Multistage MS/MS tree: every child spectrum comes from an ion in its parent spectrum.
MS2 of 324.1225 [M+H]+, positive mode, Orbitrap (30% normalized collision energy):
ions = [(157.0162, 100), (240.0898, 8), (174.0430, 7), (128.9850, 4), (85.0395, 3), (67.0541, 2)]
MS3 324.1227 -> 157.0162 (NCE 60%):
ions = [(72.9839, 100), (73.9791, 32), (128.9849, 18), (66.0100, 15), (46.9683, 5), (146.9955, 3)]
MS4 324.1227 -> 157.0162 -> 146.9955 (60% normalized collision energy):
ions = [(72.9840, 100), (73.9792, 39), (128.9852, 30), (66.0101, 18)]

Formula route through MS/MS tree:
C14H19ClN5O2+ -(C8H13N3O)-> C6H6ClN2O+
formula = C14H18ClN5O2
smiles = CCn1ncc(Cl)c1C(=O)NC1CCCC1Oc1cn[nH]c1
